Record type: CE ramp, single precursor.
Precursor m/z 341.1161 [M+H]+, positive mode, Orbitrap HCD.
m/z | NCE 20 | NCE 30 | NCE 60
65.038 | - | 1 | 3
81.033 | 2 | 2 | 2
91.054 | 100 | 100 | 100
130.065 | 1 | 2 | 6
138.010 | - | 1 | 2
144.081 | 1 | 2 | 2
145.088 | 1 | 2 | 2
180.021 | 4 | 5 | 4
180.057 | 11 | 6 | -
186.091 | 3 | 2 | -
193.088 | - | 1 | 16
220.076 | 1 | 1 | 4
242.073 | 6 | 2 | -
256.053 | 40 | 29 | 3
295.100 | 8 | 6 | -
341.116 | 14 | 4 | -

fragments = 91.054 C7H7+
formula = C18H17ClN4O
name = N-benzyl-1-(2-chlorophenyl)-N-ethyl-1H-1,2,3-triazole-4-carboxamide
smiles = CCN(Cc1ccccc1)C(=O)c1cn(-c2ccccc2Cl)nn1
